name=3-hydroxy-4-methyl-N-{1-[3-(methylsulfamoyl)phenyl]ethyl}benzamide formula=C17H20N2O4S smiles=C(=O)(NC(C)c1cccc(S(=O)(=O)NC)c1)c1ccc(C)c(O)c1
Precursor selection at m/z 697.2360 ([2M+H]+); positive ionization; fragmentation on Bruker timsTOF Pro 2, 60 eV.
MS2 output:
91.054 0.02 / 105.070 0.07 / 109.065 0.37 / 134.097 0.02 / 135.045 0.05 / 152.071 1.00 / 169.032 0.16 / 198.059 0.64 / 200.054 0.03
